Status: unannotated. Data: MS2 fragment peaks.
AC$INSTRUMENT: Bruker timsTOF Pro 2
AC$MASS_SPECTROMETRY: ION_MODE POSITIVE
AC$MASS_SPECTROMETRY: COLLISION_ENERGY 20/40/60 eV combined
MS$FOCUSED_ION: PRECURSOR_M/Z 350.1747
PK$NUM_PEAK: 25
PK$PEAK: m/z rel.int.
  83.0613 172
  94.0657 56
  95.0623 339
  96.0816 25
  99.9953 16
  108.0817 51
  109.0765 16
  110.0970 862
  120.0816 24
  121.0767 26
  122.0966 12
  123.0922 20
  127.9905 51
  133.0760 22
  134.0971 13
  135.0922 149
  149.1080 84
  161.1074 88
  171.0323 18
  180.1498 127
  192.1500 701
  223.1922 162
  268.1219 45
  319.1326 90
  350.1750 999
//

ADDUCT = [M+H]+
NEUTRAL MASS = 349.1669
NEUTRAL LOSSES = CH5N (methylamine) to 319.1326
FORMULA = C17H24ClN5O
RDBE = 8
GROUPS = amide; tertiary amine; piperidine; imidazole; aryl chloride
SMILES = CN(CC1CCCN(C)C1c1cncn1C)C(=O)c1cc(Cl)c[nH]1
